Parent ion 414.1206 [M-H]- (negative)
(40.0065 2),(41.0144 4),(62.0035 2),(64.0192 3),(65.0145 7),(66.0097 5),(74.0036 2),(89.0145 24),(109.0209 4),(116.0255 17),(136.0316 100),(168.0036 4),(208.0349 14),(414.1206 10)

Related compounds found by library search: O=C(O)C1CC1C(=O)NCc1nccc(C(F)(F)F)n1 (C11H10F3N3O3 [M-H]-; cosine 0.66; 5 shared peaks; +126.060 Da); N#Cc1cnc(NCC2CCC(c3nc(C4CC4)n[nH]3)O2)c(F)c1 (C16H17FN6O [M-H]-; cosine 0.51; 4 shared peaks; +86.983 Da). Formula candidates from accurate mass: C20H19F2N5OS (+0.1 ppm), C12H21ClF3N9S (-0.6 ppm), C14H21N7O6S (+1.1 ppm), C17H26ClN5OS2 (+2.8 ppm), C11H19F2N7O8 (+3.8 ppm); 84 CHNOPSFCl formulas within 5 ppm. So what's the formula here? C20H19F2N5OS. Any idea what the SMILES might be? Cc1nc(Nc2ccc(F)cn2)sc1C(=O)N1CCN(c2ccc(F)cc2)CC1. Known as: 5-FLUORO-N-{5-[4-(4-FLUOROPHENYL)PIPERAZINE-1-CARBONYL]-4-METHYL-1,3-THIAZOL-2-YL}PYRIDIN-2-AMINE. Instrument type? Orbitrap ID-X, MSn scans merged into one pseudo-MS2. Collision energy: merged NCE 20/40/60.
